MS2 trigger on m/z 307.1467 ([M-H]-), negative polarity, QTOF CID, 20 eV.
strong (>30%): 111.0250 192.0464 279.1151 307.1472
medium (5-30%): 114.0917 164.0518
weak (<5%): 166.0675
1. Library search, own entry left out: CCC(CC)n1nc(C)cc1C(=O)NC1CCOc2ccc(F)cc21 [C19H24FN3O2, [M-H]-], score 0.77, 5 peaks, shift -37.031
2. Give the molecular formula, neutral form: C16H21FN2O3
3. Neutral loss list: C2H4 (ethylene) to 279.1151
4. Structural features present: urea; benzene ring; morpholine; aryl fluoride
5. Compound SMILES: CC1CN(C(=O)NC2CCOc3ccc(F)cc32)C(C)CO1
6. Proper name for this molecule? N-(6-fluoro-3,4-dihydro-2H-1-benzopyran-4-yl)-2,5-dimethylmorpholine-4-carboxamide
